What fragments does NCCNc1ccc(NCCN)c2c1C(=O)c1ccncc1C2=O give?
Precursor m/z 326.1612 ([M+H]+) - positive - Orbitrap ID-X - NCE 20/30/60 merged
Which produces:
{"peaks": [[44.049, 26, "C2H6N+"], [158.084, 25, "C10H10N2+"], [250.061, 15, "C14H8N3O2+"], [251.069, 11, "C14H9N3O2+"], [252.076, 22, "C14H10N3O2+"], [264.076, 13, "C15H10N3O2+"], [266.092, 100, "C15H12N3O2+"], [274.097, 13, "C17H12N3O+"], [283.119, 24, "C15H15N4O2+"], [292.108, 63, "C17H14N3O2+"], [309.135, 18, "C17H17N4O2+"], [326.161, 23, "C17H20N5O2+"]]}
